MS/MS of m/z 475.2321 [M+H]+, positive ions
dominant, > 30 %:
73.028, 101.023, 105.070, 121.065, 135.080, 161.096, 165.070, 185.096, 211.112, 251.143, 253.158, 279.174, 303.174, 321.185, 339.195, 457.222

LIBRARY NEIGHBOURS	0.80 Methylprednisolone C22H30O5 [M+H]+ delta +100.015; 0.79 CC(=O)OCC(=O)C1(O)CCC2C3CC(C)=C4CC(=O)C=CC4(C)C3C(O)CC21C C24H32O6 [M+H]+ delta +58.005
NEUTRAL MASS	474.2254
FORMULA	C26H34O8
FRAGMENTS	321.185 C22H25O2+, 161.096 C11H13O+, 135.080 C9H11O+
CLASS	Steroids and steroid derivatives / Pregnane steroids
SMILES	CC1CC2C(C(O)CC3(C)C2CCC3(O)C(=O)COC(=O)CCC(=O)O)C2(C)C=CC(=O)C=C12
NAME	Methylprednisolone hemisuccinate
INSTRUMENT	Orbitrap ID-X, MSn scans merged into one pseudo-MS2
COLLISION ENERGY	NCE 15/20/40/60 merged
